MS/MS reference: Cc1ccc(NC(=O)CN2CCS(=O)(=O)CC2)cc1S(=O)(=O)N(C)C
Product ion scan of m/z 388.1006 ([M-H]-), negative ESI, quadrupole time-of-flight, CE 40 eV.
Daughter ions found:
high [over 30%]: [270.092 [C11H16N3O3S-]]
mid [5 to 30%]: [162.080 [C9H10N2O-] 196.006 [C8H6NO3S-] 213.069 [C9H13N2O2S-] 216.136 296.108 [C13H18N3O3S-]]
low [up to 5%]: [162.085 239.044]
